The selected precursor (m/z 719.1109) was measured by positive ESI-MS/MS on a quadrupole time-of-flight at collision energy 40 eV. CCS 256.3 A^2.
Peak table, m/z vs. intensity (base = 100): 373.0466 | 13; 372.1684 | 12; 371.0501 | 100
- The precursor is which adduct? [2M+Na]+
- Composition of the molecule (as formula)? C16H16N2O3S2
- Sum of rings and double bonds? 10
